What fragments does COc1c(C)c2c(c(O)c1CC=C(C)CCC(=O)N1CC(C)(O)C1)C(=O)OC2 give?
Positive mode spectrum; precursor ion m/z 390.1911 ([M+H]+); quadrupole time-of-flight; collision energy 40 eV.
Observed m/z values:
70.0659[2] C4H8N+
88.0762[17] C4H10NO+
103.0552[3] C8H7+
114.0555[3] C5H8NO2+
159.0450[53] C10H7O2+
177.0556[5] C10H9O3+
179.0717[2] C10H11O3+
184.1344[13] C10H18NO2+
195.0664[6] C10H11O4+
207.0662[100] C11H11O4+
270.0902[3]
285.1128[9] C17H17O4+
